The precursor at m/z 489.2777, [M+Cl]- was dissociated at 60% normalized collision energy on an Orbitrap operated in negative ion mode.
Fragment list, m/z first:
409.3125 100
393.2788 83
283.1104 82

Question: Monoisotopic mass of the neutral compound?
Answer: 454.3083
Question: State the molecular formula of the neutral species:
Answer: C29H42O4
Question: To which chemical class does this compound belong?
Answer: Lipids and lipid-like molecules / Steroids and steroid derivatives
Question: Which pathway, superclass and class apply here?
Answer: Terpenoids > Steroids
Question: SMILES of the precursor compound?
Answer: C=C(CCC(C)C1CCC2C3=C(C(=O)CC21C)C1(C)CCC(=O)C(C)C1CC3)C(C)C(=O)O
Question: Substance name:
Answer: Antcin A
Question: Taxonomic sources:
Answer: Taiwanofungus camphoratus
